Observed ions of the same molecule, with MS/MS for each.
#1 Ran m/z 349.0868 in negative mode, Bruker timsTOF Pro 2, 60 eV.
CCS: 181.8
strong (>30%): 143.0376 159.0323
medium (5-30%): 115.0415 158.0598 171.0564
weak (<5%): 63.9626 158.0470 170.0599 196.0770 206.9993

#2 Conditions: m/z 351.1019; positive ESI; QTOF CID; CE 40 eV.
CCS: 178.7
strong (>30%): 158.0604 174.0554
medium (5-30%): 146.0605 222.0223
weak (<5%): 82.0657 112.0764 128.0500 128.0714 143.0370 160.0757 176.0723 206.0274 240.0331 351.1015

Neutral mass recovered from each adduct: 350.0941 from 349.0868 as [M-H]-; 350.0946 from 351.1019 as [M+H]+.
Q: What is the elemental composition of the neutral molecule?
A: C16H18N2O5S
Q: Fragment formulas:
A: from the [M-H]- precursor, 158.0598 C10H8NO-
Q: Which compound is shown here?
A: 1-[(5-methoxyquinolin-8-yl)sulfonyl]piperidine-4-carboxylic acid
Q: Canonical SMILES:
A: COc1ccc(S(=O)(=O)N2CCC(C(=O)O)CC2)c2ncccc12
